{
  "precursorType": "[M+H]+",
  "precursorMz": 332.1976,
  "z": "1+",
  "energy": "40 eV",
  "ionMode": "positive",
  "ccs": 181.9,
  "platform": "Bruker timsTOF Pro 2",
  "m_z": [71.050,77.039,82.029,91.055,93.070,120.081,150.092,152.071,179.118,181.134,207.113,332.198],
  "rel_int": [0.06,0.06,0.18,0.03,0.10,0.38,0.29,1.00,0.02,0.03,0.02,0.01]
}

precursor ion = C18H26N3O3+
formula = C18H25N3O3
rdbe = 8
groups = amide, methoxy, pyridine
name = N-[(4-methoxy-3,5-dimethylpyridin-2-yl)methyl]-N,3-dimethyl-5-(propan-2-yl)-1,2-oxazole-4-carboxamide
smiles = COc1c(C)cnc(CN(C)C(=O)c2c(C)noc2C(C)C)c1C
